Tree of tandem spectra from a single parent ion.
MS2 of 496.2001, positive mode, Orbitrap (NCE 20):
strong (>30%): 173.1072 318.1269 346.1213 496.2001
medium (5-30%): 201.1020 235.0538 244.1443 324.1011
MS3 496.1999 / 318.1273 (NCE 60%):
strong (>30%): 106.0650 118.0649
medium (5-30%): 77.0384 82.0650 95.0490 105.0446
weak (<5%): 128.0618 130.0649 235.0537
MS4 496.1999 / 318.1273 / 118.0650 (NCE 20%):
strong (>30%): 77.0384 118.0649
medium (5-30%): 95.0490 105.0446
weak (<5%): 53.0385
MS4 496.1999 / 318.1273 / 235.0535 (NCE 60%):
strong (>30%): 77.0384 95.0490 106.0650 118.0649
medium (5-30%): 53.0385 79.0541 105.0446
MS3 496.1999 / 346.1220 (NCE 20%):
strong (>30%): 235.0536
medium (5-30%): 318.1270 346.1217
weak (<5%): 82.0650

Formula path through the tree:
C25H30N5O4S+, minus C9H10N2O2 gives C16H20N3O2S+, minus C8H12N2O2S gives C8H8N+
C25H30N5O4S+, minus C9H10N2O2 gives C16H20N3O2S+, minus C5H9N gives C11H11N2O2S+
C25H30N5O4S+, minus C8H10N2O gives C17H20N3O3S+
Question: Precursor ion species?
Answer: [M+H]+
Question: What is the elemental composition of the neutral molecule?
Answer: C25H29N5O4S
Question: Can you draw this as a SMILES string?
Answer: CC(=O)Nc1ccc(NC(=O)C2CCN(S(=O)(=O)c3c(C)nn(-c4ccccc4)c3C)CC2)cc1
Question: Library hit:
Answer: 1-[(3,5-DIMETHYL-1-PHENYL-1H-PYRAZOL-4-YL)SULFONYL]-N-(4-ACETAMIDOPHENYL)PIPERIDINE-4-CARBOXAMIDE
